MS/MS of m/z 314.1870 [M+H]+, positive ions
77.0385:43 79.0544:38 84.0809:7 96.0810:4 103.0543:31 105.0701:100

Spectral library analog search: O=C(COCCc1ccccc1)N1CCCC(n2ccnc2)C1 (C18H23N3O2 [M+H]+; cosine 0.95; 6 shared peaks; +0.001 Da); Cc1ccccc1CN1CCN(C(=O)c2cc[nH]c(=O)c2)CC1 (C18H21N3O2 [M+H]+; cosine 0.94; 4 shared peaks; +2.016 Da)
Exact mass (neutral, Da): 313.1790
Elemental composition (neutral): C18H23N3O2
Label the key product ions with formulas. 105.0701 C8H9+, 79.0544 C6H7+, 77.0385 C6H5+
Give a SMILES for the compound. O=C(COCCc1ccccc1)N1CCCC(n2cccn2)C1
Identify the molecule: 2-(2-phenylethoxy)-1-[3-(1H-pyrazol-1-yl)piperidin-1-yl]ethan-1-one
MS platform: Bruker timsTOF Pro 2
Collision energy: 60 eV
Collision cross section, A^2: 169.4
